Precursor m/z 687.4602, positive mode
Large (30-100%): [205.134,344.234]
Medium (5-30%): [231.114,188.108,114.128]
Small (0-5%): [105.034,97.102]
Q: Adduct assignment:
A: [2M+H]+
Q: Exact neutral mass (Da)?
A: 343.2260
Q: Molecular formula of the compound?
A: C20H29N3O2
Q: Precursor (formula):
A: C40H59N6O4+
Q: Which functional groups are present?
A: amide, urea, benzene ring, piperidine
Q: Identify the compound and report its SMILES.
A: c1ccccc1C(=O)N1CCC(NC(=O)NCC2(C)CCCC2)CC1
Q: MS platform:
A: Bruker timsTOF Pro 2
Q: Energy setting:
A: 40 eV
Q: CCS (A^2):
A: 271.8
